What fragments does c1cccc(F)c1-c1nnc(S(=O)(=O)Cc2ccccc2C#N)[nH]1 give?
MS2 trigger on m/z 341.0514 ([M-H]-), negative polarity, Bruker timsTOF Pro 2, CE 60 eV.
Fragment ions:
66.0102	999	C2N3-
116.0506	143	C8H6N-
113.0266	136
141.0313	44	C8H3N3-
162.0435	36
114.0222	34
132.0226	33
118.0290	31
140.0267	24
140.0230	23	C8H2N3-
114.0355	21
Collision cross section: 174.9
